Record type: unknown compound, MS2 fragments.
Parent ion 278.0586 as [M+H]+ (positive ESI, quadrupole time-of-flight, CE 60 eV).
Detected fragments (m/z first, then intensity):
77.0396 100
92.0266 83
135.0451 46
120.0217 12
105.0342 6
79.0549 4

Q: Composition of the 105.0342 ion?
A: C7H5O+
Q: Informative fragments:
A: 135.0451 = methylenedioxybenzyl or methoxybenzoyl, 105.0342 = benzoyl, 77.0396 = phenyl
Q: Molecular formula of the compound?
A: C14H12ClNO3
Q: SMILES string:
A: N(C(=O)c1ccccc1OC)c1ccc(O)c(Cl)c1
